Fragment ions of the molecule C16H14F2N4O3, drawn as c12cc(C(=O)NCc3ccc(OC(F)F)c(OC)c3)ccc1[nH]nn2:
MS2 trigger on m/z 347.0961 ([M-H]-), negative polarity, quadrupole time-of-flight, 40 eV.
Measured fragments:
strong (>30%): 117.034
medium (5-30%): 89.027 90.035 121.030 136.040 145.028 161.047 166.031 175.062 186.038 279.091 281.068 347.098
weak (<5%): 138.036 282.078 332.073
Ion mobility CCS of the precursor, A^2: 185.0
